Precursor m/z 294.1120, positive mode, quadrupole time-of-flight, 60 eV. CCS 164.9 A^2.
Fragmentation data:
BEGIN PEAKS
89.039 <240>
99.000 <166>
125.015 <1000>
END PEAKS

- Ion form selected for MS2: [M+H]+
- what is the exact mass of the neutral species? 293.1043
- Give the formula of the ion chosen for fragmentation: C13H17ClN5O+
- Assign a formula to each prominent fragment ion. 125.015 C7H6Cl+; 89.039 C7H5+
- What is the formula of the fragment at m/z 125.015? C7H6Cl+
- What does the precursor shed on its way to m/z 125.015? C6H11N5O
- Is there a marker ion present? 125.015 = chlorobenzyl
- Proposed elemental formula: C13H16ClN5O
- How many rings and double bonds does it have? 8
- Which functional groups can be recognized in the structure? benzene ring; aryl chloride
- Assigned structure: Clc1ccc(Cn2nnnc2N2CCCOCC2)cc1
- Compound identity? 4-{1-[(4-chlorophenyl)methyl]-1H-1,2,3,4-tetrazol-5-yl}-1,4-oxazepane
